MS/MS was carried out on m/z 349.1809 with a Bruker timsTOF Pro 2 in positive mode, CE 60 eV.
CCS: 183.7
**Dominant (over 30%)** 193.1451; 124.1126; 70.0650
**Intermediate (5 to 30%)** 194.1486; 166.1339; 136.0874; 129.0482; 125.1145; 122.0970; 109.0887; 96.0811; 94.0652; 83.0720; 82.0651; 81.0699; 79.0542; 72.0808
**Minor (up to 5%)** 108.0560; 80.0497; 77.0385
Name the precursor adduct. [M+H]+
Suggest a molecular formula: C16H24N6OS
Structure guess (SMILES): Cc1nc(NC(=O)C(C)N2CCCC(Cn3cncn3)C2)sc1C
